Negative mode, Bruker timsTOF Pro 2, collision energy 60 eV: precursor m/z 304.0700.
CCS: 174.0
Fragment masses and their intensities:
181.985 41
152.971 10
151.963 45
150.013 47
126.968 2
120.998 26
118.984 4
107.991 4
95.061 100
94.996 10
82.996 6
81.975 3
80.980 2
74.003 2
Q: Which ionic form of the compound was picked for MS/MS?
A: [M-H]-
Q: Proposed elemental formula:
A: C13H15N5S2
Q: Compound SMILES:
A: Cc1cc(C)n(CCSc2nnc(-c3cccs3)[nH]2)n1
